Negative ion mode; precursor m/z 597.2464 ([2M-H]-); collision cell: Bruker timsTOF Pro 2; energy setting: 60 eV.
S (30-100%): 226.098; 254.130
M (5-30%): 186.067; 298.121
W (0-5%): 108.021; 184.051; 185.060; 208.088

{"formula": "C16H17N3O3", "smiles": "O=C(O)c1cccc(C(=O)Nc2ccnn2CC2CCC2)c1", "name": "3-{[1-(cyclobutylmethyl)-1H-pyrazol-5-yl]carbamoyl}benzoic acid"}
